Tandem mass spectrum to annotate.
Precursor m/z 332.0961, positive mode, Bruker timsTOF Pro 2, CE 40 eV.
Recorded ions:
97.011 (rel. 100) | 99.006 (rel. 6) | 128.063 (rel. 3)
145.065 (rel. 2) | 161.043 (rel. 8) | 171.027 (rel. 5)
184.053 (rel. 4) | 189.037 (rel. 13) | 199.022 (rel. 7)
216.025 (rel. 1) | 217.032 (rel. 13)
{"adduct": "[M+H-NH3]+", "formula": "C17H20N2O4S", "groups": "amide, methoxy, benzene ring, thiophene", "smiles": "COCC(C)(NC(=O)c1cccc(OCc2cccs2)c1)C(N)=O"}
